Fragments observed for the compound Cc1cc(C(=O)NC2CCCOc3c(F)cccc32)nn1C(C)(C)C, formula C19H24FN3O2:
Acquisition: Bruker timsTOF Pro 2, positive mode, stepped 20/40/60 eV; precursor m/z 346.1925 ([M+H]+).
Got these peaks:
m/z RA ion
346.1934 0.04 C19H25FN3O2+
290.1309 0.04 C15H17FN3O2+
182.1294 0.32
165.0723 0.60 C10H10FO+
150.0482 0.04
145.0655 0.10
127.0639 0.06
126.0667 0.72 C5H8N3O+
125.0405 0.14 C7H6FO+
117.0705 0.14
115.0549 0.07
109.0403 1.00
Collision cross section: 188.3
